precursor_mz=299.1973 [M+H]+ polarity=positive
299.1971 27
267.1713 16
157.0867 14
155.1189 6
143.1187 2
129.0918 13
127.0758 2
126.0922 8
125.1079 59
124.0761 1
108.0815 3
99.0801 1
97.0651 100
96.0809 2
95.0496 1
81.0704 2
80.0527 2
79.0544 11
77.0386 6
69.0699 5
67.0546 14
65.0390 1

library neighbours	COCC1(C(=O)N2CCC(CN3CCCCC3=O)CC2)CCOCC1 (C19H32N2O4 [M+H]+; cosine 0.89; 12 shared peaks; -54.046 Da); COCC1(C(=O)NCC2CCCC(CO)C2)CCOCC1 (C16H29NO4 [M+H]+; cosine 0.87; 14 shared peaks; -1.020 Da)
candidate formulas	C12H27FN2O5 (-1.3 ppm), C15H26N2O4 (+2.6 ppm), C10H24F2N6O2 (-9.6 ppm); 16 CHNOPSFCl formulas within 10 ppm
formula	C15H26N2O4
groups	amide, methoxy, piperidine
smiles	COCC1(C(=O)N2CCCC(CC(N)=O)C2)CCOCC1
instrument	Bruker timsTOF Pro 2
collision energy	stepped 20/40/60 eV
ccs	165.4
